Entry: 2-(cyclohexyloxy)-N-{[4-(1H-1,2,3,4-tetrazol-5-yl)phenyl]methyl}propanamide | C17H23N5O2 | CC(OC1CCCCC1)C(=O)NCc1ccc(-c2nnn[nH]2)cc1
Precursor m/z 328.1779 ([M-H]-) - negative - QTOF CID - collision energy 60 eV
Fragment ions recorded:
70.030:8[C3H4NO-] 88.041:35[C3H6NO2-] 95.051:25[C6H7O-] 97.067:100[C6H9O-] 99.082:15[C6H11O-] 170.117:4[C9H16NO2-]
